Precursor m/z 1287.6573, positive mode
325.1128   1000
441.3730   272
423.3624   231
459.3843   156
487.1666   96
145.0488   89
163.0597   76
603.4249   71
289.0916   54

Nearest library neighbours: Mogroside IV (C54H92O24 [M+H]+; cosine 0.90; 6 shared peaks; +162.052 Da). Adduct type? [M+H]+. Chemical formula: C60H102O29. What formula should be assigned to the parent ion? C60H103O29+. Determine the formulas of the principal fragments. 487.1666 C18H31O15+; 325.1128 C12H21O10+; 289.0916 C12H17O8+; 163.0597 C6H11O5+. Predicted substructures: alcohol, glycoside, steroid-type tetracycle. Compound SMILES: CC(CCC(OC1OC(COC2OC(CO)C(O)C(O)C2O)C(O)C(O)C1OC1OC(CO)C(O)C(O)C1O)C(C)(C)O)C1CCC2(C)C3CC=C4C(CCC(OC5OC(CO)C(OC6OC(CO)C(O)C(O)C6O)C(O)C5O)C4(C)C)C3(C)C(O)CC12C. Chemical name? Isomogroside V. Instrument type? Orbitrap ID-X. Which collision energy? 15% (normalized).
